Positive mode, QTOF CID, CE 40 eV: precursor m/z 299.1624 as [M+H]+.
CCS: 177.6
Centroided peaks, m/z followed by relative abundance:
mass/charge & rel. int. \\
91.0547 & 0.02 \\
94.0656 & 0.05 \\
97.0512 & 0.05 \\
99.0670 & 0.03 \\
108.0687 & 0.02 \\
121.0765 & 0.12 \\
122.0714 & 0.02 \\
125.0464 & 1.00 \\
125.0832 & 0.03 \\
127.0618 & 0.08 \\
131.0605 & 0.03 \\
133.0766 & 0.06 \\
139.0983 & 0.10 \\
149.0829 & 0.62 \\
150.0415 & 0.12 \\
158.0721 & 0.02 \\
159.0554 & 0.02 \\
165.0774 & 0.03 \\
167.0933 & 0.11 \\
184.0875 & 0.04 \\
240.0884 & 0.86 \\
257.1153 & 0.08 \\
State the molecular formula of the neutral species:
C15H18N6O
Suggested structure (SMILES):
Cc1ccc(-c2noc(-c3c(NC(C)C)n[nH]c3N)n2)cc1
